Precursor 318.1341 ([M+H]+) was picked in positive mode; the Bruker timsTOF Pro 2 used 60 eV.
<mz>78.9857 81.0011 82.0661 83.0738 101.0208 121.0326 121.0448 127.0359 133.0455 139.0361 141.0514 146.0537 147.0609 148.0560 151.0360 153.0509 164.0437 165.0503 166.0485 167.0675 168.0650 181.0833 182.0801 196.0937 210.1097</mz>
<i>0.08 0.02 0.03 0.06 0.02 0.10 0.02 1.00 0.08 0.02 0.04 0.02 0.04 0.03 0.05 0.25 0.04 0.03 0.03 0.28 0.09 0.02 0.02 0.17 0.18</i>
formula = C15H21F2NO2S
smiles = CS(=O)(=O)CCCN1CCCC(c2cc(F)ccc2F)C1
name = 3-(2,5-difluorophenyl)-1-(3-methanesulfonylpropyl)piperidine
